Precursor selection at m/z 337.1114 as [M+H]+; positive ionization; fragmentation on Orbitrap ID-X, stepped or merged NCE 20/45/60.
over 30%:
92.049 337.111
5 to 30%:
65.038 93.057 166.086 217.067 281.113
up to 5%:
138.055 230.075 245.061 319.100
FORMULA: C18H16N4OS
SMILES: Cc1cc(C)c2c(n1)sc1c(=O)n(Cc3cccnc3)c(C)nc12
